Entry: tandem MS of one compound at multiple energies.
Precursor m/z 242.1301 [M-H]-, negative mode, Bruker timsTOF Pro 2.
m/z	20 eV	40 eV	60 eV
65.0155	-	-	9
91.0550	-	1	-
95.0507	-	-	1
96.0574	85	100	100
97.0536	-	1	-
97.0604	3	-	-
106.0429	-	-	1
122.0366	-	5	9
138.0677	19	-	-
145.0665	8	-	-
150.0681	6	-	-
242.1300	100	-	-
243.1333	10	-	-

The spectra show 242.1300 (C14H16N3O-) as the strongest signal at low energy, with 96.0574 (C4H6N3-) taking its place at high energy.
Question: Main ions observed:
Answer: 138.0677 C6H8N3O-; 96.0574 C4H6N3-
Question: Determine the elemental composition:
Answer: C14H17N3O
Question: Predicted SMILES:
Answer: c1cccc(CCCC(=O)Nc2cc(C)n[nH]2)c1
